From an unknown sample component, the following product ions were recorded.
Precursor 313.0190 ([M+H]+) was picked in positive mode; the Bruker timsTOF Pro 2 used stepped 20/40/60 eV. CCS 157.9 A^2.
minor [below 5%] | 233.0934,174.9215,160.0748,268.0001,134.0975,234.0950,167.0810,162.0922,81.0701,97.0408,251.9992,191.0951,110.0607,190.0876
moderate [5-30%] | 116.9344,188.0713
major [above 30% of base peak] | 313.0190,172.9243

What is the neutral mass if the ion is [M+H]+? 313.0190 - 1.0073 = 312.0117 Da.
Elemental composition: C12H13BrN2O3, +2.5 ppm, RDBE 7.
Fragment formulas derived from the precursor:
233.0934 C12H13N2O3+, loss of hydrogen bromide (BrH)
188.0713 C11H10NO2+, loss of CH4BrNO
172.9243 C5H2BrO2+, loss of C7H12N2O
160.0748 C10H10NO+, loss of C2H4BrNO2
116.9344 C3H2Br+, loss of C9H12N2O3
Explained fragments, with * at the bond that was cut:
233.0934 *c1ccoc1C(=O)N1CCCC2C(=O)NCC21
172.9243 *C(=O)c1occc1Br
Formula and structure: C12H13BrN2O3; c1coc(C(=O)N2CCCC3C(=O)NCC32)c1Br
